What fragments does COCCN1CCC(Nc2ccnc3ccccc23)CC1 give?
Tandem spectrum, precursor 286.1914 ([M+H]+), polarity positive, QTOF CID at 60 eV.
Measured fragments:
82.066  34 <C5H8N+>, 84.082  38 <C5H10N+>, 88.076  29 <C4H10NO+>, 96.082  31 <C6H10N+>, 98.097  61 <C6H12N+>, 110.097  44 <C7H12N+>, 130.066  100 <C9H8N+>, 145.077  87 <C9H9N2+>
